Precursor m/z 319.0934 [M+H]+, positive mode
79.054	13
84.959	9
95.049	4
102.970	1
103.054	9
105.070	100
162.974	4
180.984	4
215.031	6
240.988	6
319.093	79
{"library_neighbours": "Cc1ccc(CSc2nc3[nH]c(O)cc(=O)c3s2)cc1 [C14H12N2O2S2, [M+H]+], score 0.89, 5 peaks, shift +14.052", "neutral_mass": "318.0861", "formula": "C16H18N2OS2", "fragments": "215.031 C8H11N2OS2+, 105.070 C8H9+, 103.054 C8H7+, 79.054 C6H7+", "smiles": "CSc1nc2c(c(=O)n1CCc1ccccc1)SC(C)C2", "instrument": "Orbitrap ID-X", "collision_energy": "NCE 15/20/30/60 merged"}
